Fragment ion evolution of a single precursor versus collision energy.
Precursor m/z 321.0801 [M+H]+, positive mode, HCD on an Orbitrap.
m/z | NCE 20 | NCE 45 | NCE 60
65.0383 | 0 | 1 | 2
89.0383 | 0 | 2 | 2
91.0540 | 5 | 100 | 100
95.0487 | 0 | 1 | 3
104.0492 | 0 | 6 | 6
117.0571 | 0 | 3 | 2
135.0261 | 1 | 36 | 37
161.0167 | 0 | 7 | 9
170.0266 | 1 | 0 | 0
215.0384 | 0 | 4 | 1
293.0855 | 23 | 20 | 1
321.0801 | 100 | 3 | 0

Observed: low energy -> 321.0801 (C17H13N4OS+) base peak; high energy -> 91.0540 (C7H7+) base peak.
FRAGMENTS: 293.0855 C16H13N4S+, 91.0540 C7H7+
FORMULA: C17H12N4OS
NAME: 7-benzyl-3-phenyl-4H-[1,3,4]thiadiazolo[2,3-c][1,2,4]triazin-4-one
SMILES: O=c1c(-c2ccccc2)nnc2sc(Cc3ccccc3)nn12
